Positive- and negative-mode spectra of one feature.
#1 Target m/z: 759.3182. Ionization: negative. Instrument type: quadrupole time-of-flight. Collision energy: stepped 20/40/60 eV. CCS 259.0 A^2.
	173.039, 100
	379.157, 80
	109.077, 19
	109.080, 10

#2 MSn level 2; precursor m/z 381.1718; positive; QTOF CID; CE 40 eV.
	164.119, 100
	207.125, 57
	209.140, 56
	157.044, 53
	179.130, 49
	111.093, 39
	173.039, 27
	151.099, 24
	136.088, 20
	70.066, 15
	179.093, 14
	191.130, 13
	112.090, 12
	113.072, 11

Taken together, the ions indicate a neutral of 380.1627 from 759.3182 as [2M-H]-, 380.1645 from 381.1718 as [M+H]+.
Neutral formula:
C16H24N6O3S
Annotate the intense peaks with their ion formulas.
from the [M+H]+ precursor, 209.140 C10H17N4O+; 207.125 C10H15N4O+; 179.130 C9H15N4+; 164.119 C9H14N3+; 157.044 C6H9N2OS+
Give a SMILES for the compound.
CCn1nccc1N1CCCC(NS(=O)(=O)c2c[nH]c(C(C)C)n2)C1=O
